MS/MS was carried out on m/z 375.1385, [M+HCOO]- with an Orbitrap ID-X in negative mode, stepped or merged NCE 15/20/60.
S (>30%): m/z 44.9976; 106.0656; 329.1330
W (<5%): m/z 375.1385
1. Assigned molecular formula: C18H22N2O2S
2. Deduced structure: Cc1ccccc1NC(=O)NCC1(c2cccs2)CCOCC1
